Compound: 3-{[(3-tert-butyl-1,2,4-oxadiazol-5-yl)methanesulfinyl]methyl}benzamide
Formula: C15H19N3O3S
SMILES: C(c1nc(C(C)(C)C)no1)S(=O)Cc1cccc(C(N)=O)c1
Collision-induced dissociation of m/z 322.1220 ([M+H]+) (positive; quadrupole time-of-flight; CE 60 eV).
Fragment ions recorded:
M/Z = 134.061; 118.042; 116.050; 106.066; 92.062; 92.050; 90.047; 89.039; 79.055; 79.042; 78.035; 77.039
rel. int. = 66; 17; 16; 100; 7; 7; 67; 36; 54; 7; 13; 56
ion = C8H8NO+; -; C8H6N+; C7H8N+; C7H8+; C6H6N+; C7H6+; C7H5+; C6H7+; -; -; C6H5+
